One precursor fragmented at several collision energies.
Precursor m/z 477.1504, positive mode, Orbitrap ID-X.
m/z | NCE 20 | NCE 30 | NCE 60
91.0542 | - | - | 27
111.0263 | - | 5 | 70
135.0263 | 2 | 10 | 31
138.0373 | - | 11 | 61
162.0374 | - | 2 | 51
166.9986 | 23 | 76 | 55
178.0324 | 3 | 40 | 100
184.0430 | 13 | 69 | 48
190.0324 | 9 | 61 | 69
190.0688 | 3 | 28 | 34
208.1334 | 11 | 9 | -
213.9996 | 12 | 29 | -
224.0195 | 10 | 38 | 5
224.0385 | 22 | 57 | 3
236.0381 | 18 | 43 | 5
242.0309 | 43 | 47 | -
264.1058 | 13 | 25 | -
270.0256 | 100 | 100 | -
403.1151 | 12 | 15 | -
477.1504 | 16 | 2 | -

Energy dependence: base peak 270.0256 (C11H12NO3S2+) at low CE -> 178.0324 (C9H8NOS+) at high CE.
Q: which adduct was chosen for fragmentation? [M+H]+. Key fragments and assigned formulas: 403.1151 C20H23N2O3S2+; 270.0256 C11H12NO3S2+; 264.1058 C14H18NO2S+; 242.0309 C10H12NO2S2+; 236.0381 C11H10NO3S+; 224.0385 C10H10NO3S+; 224.0195 C10H10NOS2+; 213.9996 C8H8NO2S2+. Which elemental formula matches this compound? C23H28N2O5S2. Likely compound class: Carboxylic acids and derivatives / Amino acids, peptides, and analogues. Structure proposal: c1cccc(CCC(NC2CSC(c3cccs3)CN(CC(=O)O)C2=O)C(=O)OCC)c1. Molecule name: Temocapril.
